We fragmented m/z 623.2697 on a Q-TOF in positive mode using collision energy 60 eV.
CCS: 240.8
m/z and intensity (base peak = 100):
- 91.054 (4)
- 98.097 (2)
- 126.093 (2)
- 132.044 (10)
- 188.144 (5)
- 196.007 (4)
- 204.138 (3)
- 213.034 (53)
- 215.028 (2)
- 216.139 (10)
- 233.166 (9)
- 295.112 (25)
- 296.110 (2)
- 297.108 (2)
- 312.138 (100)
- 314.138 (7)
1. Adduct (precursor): [2M+H]+
2. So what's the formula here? C14H21N3O3S
3. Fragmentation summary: 233.166 C14H21N2O+, 216.139 C14H18NO+, 196.007 C8H6NO3S+, 188.144 C13H18N+, 132.044 C8H6NO+
4. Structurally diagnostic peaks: 91.054 = benzyl/tropylium
5. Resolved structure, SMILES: c1cc(CNS(N)(=O)=O)ccc1C(=O)N1CCCCC1C
